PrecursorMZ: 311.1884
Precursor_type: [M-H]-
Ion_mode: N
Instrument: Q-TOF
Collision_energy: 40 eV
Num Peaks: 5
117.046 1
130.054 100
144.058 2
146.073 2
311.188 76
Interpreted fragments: 130.054 C8H6N2-. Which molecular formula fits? C18H24N4O. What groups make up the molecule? amide, secondary amine, benzene ring, pyrrolidine, pyrazole. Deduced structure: O=C(C1CCC(NCc2ccc3cn[nH]c3c2)C1)N1CCCC1.
